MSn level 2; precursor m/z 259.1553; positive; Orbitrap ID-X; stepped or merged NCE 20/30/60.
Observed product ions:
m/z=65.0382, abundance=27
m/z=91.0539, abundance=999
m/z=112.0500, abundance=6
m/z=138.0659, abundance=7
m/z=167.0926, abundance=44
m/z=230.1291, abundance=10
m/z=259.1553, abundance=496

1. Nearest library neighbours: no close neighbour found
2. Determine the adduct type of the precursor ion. [M+H]+
3. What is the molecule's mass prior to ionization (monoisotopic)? 258.1481
4. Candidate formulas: C14H18N4O (-0.1 ppm), C6H20ClFN8 (-1.3 ppm), C14H26S2 (+1.7 ppm), C11H19FN4O2 (-4.6 ppm); 5 CHNOPSFCl formulas within 5 ppm
5. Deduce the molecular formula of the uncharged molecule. C14H18N4O
6. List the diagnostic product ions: 91.0539 = benzyl/tropylium
7. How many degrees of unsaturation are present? 8
8. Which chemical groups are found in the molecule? tertiary amine; benzene ring; piperidine
9. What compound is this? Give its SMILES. O=c1[nH]nc(C2CCCN(Cc3ccccc3)C2)[nH]1
